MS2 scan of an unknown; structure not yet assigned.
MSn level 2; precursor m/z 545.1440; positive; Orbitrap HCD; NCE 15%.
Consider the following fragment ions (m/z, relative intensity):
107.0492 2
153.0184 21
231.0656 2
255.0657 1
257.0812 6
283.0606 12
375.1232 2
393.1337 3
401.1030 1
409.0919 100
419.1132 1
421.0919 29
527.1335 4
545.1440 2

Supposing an [M+H]+ ion, M works out to 545.1440 - 1.0073 = 544.1367 Da.
Within 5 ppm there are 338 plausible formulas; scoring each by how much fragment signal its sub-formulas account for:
C28H26F2O7S 0.0 ppm, 100%
C24H17FN10O5 0.0 ppm, 100%
C20H22F2N6O10 +0.3 ppm, 100%
C30H24O10 -0.4 ppm, 100%
Result: C30H24O10 (-0.4 ppm, RDBE 19). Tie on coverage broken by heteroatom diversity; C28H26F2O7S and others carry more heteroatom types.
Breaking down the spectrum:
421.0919 C23H17O8+, loss of C7H8O2
409.0919 C22H17O8+, loss of C8H8O2
283.0606 C16H11O5+, loss of C14H14O5
257.0812 C15H13O4+, loss of C15H12O6
153.0184 C7H5O4+, loss of C23H20O6
Substructures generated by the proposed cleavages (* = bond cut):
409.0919 *Cc1c(O)cc(O)c(C2C(=O)c3c(O)cc(O)cc3OC2c2ccc(O)cc2)c1O*
283.0606 *C(*)c1c(O)cc(O)c2c1OC(c1ccc(O)cc1)C(O)C2
153.0184 *Oc1cc(O)cc(O)c1C(*)=O
Spectrum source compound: O=C1c2c(O)cc(O)cc2OC(c2ccc(O)cc2)C1c1c(O)cc(O)c2c1OC(c1ccc(O)cc1)C(O)C2, C30H24O10.
